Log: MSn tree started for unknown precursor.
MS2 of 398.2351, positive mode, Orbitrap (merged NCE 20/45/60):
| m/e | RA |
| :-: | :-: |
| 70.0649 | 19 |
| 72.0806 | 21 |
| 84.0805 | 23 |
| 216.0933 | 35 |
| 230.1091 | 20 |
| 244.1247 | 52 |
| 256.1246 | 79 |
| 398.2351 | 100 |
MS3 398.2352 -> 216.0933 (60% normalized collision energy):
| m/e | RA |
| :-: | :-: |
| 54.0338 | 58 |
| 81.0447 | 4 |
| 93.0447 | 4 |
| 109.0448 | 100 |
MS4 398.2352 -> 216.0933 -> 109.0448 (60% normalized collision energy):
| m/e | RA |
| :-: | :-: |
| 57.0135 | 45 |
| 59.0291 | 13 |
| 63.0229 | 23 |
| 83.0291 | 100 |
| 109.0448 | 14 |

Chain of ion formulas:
C22H29FN5O+ -(C10H18N2O)-> C12H11FN3+ -(C5H5N3)-> C7H6F+
Which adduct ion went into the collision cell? [M+H]+. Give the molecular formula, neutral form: C22H28FN5O. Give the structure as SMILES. O=C(CN1CCCN(c2ccnc(Cc3ccc(F)cc3)n2)CC1)N1CCCC1.
